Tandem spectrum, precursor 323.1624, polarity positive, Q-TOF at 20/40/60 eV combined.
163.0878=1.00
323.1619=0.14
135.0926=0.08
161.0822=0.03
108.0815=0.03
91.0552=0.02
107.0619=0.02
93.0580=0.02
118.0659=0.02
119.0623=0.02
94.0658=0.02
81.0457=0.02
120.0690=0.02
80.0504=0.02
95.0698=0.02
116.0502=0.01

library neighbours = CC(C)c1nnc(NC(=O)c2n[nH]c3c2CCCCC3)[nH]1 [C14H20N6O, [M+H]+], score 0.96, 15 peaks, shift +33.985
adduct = [M+H]+
neutral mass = 322.1542
formula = C17H18N6O
fragments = 163.0878 C9H11N2O+, 161.0822 C8H9N4+, 135.0926 C8H11N2+
groups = amide, benzene ring, pyrazole
smiles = O=C(Nc1cccc(-c2nnc[nH]2)c1)c1n[nH]c2c1CCCCC2
name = N-[3-(4H-1,2,4-triazol-3-yl)phenyl]-1H,4H,5H,6H,7H,8H-cyclohepta[c]pyrazole-3-carboxamide
